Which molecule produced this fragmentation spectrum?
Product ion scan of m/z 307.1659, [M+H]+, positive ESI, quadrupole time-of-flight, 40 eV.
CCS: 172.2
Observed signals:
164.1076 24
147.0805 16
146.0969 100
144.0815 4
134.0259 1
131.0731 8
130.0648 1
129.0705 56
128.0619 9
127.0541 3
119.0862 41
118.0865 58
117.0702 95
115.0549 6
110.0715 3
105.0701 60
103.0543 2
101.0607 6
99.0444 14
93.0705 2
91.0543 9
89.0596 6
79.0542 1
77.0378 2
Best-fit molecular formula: C16H22N2O4
Structure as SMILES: O=C(NCC1COCCO1)NCC1Cc2ccccc2CO1
